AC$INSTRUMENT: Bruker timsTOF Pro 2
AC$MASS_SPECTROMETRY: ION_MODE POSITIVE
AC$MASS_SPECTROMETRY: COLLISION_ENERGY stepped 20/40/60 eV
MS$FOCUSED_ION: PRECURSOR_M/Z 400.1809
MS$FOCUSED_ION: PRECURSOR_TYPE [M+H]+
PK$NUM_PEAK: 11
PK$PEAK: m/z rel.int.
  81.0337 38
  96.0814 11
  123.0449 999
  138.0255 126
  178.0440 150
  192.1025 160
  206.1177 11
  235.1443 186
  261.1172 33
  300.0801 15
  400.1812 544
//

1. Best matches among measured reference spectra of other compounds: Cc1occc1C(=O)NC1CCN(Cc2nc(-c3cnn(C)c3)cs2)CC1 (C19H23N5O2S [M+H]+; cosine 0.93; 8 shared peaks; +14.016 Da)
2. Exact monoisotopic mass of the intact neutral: 399.1729
3. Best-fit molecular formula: C20H25N5O2S
4. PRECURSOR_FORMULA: C20H26N5O2S+
5. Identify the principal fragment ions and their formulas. 235.1443 C13H19N2O2+, 192.1025 C11H14NO2+, 178.0440 C8H8N3S+, 138.0255 C6H6N2S+, 123.0449 C7H7O2+
6. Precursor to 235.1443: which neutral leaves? C7H7N3S
7. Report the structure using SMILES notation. Cc1cc(C(=O)NC2CCN(Cc3nc(-c4cnn(C)c4)cs3)CC2)c(C)o1
